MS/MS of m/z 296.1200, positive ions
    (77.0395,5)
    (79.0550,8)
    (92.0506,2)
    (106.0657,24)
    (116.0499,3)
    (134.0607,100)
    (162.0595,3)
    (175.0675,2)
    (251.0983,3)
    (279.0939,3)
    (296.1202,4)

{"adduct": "[M+H]+", "candidate_formulas": "C17H14FN3O (+2.1 ppm), C17H17N3S (-5.4 ppm), C12H17N5O2S (+8.2 ppm); 30 CHNOPSFCl formulas within 10 ppm", "formula": "C17H14FN3O", "precursor_ion": "C17H15FN3O+", "fragments": "279.0939 C17H12FN2O+, 162.0595 C9H7FN2+, 134.0607 C8H8NO+, 116.0499 C8H6N+, 106.0657 C7H8N+", "smiles": "NC(=O)c1cccc(CNc2ccnc3c(F)cccc23)c1", "instrument": "Bruker timsTOF Pro 2", "collision_energy": "40 eV", "ccs": "169.7"}
